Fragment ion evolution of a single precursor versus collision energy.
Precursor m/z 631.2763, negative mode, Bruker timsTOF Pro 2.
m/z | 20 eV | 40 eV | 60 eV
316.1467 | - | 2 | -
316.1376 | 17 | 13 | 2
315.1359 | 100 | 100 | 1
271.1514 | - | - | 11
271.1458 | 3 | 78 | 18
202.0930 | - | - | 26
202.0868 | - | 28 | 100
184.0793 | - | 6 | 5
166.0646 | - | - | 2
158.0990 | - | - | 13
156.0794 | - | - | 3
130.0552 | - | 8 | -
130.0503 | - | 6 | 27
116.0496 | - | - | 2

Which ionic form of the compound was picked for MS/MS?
[2M-H]-
Fragment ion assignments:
315.1359 C17H19N2O4-; 271.1458 C16H19N2O2-; 158.0990 C11H12N-; 130.0503 C5H8NO3-
Which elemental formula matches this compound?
C17H20N2O4
Annotation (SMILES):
O=C(O)C1COCCN1C(=O)CCCc1c[nH]c2ccccc12
